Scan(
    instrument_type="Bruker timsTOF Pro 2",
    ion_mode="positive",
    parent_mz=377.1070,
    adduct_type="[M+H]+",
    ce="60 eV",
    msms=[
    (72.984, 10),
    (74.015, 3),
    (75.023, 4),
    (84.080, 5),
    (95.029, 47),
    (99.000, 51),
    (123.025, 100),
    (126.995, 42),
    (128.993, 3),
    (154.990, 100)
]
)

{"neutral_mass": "376.0990", "precursor_ion": "C19H19ClFN2O3+", "fragments": "154.990 C7H4ClO2+, 123.025 C7H4FO+, 99.000 C5H4Cl+, 95.029 C6H4F+, 84.080 C5H10N+, 75.023 C6H3+, 74.015 C6H2+", "diagnostic_ions": "84.080 = tetrahydropyridinium (piperidine type)", "formula": "C19H18ClFN2O3", "rdbe": "11", "groups": "amide; phenol; benzene ring; piperidine; aryl fluoride; aryl chloride", "smiles": "O=C(NC1CCN(C(=O)c2cc(Cl)ccc2O)CC1)c1ccc(F)cc1", "name": "N-[1-(5-chloro-2-hydroxybenzoyl)piperidin-4-yl]-4-fluorobenzamide"}
